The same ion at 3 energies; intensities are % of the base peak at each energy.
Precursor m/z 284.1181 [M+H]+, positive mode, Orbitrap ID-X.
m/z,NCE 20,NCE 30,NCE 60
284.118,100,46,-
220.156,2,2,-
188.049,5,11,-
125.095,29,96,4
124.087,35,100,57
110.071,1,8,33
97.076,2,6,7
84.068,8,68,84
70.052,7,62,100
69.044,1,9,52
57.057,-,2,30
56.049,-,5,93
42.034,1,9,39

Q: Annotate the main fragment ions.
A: 188.049 C6H10N3O2S+; 125.095 C6H11N3+; 124.087 C6H10N3+; 110.071 C5H8N3+
Q: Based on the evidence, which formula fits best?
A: C11H17N5O2S
Q: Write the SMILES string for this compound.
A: c1(CC)nn(C)cc1NS(=O)(=O)c1c(C)cnn1C
Q: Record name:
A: N-(3-ethyl-1-methyl-1H-pyrazol-4-yl)-1,4-dimethyl-1H-pyrazole-5-sulfonamide
